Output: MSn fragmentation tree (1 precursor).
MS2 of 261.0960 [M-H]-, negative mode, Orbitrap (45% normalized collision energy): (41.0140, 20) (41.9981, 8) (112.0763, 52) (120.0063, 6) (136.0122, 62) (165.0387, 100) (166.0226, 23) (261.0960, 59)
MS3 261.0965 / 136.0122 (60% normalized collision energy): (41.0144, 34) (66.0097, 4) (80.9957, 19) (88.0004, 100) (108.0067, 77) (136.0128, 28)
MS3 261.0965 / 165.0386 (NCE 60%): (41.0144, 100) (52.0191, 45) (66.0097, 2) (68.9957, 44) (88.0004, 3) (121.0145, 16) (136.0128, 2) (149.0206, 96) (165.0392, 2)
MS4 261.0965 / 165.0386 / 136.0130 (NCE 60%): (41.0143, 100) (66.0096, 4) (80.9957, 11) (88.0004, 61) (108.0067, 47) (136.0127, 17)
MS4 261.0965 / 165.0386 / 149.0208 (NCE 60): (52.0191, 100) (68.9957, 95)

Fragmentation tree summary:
C10H12F3N4O-, minus C7H11NO gives C3HF3N3-
C10H12F3N4O-, minus C6H8O gives C4H4F3N4-, minus CH3N gives C3HF3N3-
C10H12F3N4O-, minus C6H8O gives C4H4F3N4-, minus H2N gives C4H2F3N3-
Formula: C10H13F3N4O
Top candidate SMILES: O=C(NCc1nc(C(F)(F)F)n[nH]1)C1CCCC1
